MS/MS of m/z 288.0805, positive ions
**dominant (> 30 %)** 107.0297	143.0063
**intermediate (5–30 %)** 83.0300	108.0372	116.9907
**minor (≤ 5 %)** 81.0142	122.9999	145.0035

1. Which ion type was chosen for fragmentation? [M+H]+
2. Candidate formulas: C13H15ClFNO3 (+2.7 ppm), C12H18NO3PS (-4.5 ppm), C8H16Cl2FN5O (+5.7 ppm), C14H10FN3O3 (+9.1 ppm); 42 CHNOPSFCl formulas within 10 ppm
3. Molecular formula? C13H15ClFNO3
4. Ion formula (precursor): C13H16ClFNO3+
5. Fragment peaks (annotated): 143.0063 C7H5ClF+; 108.0372 C7H5F+; 107.0297 C7H4F+
6. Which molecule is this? methyl 4-[(4-chloro-2-fluorophenyl)methyl]morpholine-2-carboxylate
7. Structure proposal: COC(=O)C1CN(Cc2ccc(Cl)cc2F)CCO1
8. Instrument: Bruker timsTOF Pro 2
9. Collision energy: 60 eV
10. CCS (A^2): 163.4
